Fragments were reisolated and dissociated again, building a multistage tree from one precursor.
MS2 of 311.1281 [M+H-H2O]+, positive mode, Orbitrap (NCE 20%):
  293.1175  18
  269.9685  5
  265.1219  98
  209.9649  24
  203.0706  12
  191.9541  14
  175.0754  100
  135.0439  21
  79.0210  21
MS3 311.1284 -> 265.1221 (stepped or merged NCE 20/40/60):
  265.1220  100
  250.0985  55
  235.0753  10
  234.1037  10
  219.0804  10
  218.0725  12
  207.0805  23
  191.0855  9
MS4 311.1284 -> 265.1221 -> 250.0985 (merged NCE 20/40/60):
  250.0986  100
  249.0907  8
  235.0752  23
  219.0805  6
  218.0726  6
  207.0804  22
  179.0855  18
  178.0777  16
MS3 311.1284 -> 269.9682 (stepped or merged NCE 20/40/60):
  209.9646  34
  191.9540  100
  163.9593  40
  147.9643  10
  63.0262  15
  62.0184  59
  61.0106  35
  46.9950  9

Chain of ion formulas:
C19H19O4+ -(CH2O2)-> C18H17O2+ -(CH3)-> C17H14O2+
Question: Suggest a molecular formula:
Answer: C19H20O5
Question: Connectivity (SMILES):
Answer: COc1ccccc1C(=O)C(CCC(=O)O)c1ccccc1OC
